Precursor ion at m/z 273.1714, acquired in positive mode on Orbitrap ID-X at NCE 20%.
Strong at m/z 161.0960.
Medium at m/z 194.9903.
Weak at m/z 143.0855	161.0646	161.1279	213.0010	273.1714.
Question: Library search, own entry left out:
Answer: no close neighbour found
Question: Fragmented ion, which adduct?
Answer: [M+H]+
Question: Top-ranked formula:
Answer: C15H20N4O
Question: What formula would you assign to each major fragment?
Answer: 161.0960 C11H13O+
Question: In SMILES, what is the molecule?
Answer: CN(Cc1ncn[nH]1)C(=O)c1ccccc1C(C)(C)C
